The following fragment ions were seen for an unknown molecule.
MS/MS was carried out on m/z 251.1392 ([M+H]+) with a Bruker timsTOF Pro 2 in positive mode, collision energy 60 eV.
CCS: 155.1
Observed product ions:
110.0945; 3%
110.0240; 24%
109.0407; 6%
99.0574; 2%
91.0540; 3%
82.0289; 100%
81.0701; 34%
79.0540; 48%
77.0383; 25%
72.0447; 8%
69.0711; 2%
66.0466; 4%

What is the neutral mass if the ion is [M+H]+? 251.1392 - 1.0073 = 250.1319 Da.
The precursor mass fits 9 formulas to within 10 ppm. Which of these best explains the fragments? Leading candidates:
C13H18N2O3 +0.7 ppm, 99%
C11H20F2N2S +1.6 ppm, 34%
C8H19ClN6O +4.1 ppm, 29%
C7H19N6O2P +4.8 ppm, 76%
C11H15FN6 -9.2 ppm, 86%
Alternative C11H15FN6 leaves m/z 110.0240 unexplained; C13H18N2O3 annotates it as C5H4NO2+.
Taking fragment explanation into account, C13H18N2O3 ranks highest (+0.7 ppm; RDBE 6).
Can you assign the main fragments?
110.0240 C5H4NO2+, loss of C8H15NO
109.0407 C5H5N2O+, loss of C8H14O2
91.0540 C7H7+, loss of C6H12N2O3
82.0289 C4H4NO+, loss of C9H15NO2
81.0701 C6H9+, loss of C7H10N2O3
79.0540 C6H7+, loss of C7H12N2O3
77.0383 C6H5+, loss of C7H14N2O3
72.0447 C3H6NO+, loss of C10H13NO2
66.0466 C5H6+, loss of C8H13N2O3
Substructure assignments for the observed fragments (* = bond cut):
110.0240 *C(=O)c1cc(C)no1
82.0289 *c1cc(C)no1
81.0701 *C1CCCCC1*
79.0540 *C1CCCCC1*
Note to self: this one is Cc1cc(C(=O)N2CCOC3CCCCC32)on1, C13H18N2O3.
